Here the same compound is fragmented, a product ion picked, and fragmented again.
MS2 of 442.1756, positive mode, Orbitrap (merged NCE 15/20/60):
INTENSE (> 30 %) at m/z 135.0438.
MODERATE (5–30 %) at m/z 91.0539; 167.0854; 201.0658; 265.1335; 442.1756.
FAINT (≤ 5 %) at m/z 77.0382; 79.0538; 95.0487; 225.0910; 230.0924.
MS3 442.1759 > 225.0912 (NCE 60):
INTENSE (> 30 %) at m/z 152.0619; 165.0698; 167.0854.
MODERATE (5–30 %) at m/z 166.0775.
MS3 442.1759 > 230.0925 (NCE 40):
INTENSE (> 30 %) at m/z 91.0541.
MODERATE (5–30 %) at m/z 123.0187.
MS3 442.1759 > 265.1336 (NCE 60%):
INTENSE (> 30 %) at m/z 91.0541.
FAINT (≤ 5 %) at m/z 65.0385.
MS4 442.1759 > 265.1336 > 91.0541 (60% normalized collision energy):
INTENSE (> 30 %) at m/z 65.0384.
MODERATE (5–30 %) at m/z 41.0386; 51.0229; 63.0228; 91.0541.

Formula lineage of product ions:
C26H24N3O4+ -(C14H12O2)-> C12H12N3O2+
C26H24N3O4+ -(C9H7NO3)-> C17H17N2O+ -(C10H10N2O)-> C7H7+
{"adduct": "[M+H]+", "formula": "C26H23N3O4", "smiles": "O=C(NCc1ccc2c(c1)OCO2)c1cn(Cc2ccccc2)nc1OCc1ccccc1"}
